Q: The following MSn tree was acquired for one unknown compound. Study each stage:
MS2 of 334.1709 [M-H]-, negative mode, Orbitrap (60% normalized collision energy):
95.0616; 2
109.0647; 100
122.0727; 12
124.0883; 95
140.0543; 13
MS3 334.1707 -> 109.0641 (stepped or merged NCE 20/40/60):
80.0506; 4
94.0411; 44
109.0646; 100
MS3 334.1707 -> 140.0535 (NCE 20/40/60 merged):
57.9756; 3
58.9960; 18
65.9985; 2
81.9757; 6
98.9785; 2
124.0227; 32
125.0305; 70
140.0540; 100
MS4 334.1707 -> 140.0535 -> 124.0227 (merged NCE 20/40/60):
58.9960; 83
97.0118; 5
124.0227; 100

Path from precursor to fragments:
C16H24N5OS- -(C11H17N2OS)-> C5H7N3-
C16H24N5OS- -(C9H14N4O)-> C7H10NS- -(CH4)-> C6H6NS-
Give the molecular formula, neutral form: C16H25N5OS. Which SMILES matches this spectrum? C(C)(NC(=O)Nc1cc(CC)nn1C)c1nc(C(C)(C)C)cs1.
